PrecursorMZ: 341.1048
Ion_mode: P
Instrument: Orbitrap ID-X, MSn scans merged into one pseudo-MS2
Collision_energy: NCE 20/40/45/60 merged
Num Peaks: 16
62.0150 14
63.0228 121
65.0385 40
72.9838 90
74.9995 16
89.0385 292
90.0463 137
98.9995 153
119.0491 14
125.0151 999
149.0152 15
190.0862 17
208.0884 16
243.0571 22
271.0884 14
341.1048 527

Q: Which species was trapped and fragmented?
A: [M+H]+
Q: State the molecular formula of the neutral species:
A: C19H17ClN2O2
Q: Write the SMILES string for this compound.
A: CCOc1ccc(-c2cc(=O)n(Cc3ccccc3Cl)cn2)cc1
